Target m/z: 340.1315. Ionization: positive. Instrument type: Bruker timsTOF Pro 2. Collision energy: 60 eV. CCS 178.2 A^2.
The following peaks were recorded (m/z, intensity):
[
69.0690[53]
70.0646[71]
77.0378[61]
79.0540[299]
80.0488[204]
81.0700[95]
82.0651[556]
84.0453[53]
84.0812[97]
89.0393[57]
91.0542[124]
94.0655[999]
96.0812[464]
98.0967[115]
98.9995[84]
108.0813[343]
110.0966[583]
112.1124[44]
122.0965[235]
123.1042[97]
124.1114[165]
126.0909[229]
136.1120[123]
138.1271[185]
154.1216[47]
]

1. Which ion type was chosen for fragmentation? [M+H]+
2. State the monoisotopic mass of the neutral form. 339.1237
3. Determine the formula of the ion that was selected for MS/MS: C17H23ClNO4+
4. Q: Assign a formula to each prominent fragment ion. 110.0966 C7H12N+, 94.0655 C6H8N+, 82.0651 C5H8N+
5. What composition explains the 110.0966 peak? C7H12N+
6. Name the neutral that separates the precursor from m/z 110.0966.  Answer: C10H11ClO4
7. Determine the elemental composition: C17H22ClNO4
8. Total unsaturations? 7
9. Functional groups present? carboxylic acid; tertiary amine; benzene ring; pyrrolidine; aryl chloride
10. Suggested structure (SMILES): CC1(C)CN(CCOc2ccc(C(=O)O)cc2Cl)C2COCC21
